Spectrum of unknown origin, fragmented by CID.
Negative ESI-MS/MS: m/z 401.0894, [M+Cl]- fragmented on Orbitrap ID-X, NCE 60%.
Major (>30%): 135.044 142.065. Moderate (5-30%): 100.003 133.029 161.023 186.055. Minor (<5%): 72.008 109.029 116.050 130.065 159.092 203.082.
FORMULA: C20H18N2O5
NAME: N-Caffeoyltryptophan
SMILES: O=C(C=Cc1ccc(O)c(O)c1)NC(Cc1c[nH]c2ccccc12)C(=O)O
